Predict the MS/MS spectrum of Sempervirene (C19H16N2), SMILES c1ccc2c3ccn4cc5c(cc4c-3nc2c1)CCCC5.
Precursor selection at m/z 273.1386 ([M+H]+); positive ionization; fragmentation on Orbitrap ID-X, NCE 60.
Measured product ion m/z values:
245.1074,14 C17H13N2+;
257.1073,7 C18H13N2+;
271.1230,8;
273.1388,100 C19H17N2+
